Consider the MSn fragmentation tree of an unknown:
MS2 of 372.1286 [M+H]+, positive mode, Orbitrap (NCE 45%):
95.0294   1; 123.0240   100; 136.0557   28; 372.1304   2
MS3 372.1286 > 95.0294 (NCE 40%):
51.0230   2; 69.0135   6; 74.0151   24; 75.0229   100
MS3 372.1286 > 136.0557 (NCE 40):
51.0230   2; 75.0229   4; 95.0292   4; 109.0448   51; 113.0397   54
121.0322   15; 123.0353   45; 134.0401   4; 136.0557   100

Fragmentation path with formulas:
C18H19FN5OS+ -(C12H15N5OS)-> C6H4F+
C18H19FN5OS+ -(C10H12N4OS)-> C8H7FN+
Give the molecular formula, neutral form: C18H18FN5OS. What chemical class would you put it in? Benzoic acids and derivatives. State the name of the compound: FITM. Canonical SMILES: CC(C)Nc1cc(-c2csc(N(C)C(=O)c3ccc(F)cc3)n2)ncn1.
